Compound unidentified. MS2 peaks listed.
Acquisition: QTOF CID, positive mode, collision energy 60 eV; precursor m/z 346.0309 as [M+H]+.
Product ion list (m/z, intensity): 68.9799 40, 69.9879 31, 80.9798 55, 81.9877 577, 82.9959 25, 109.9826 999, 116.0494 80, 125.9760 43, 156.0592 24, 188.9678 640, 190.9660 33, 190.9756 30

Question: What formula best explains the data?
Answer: C15H11N3O3S2
Question: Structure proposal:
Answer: CS(=O)(=O)c1cc(-c2nc(-c3cccc4[nH]ccc34)no2)cs1
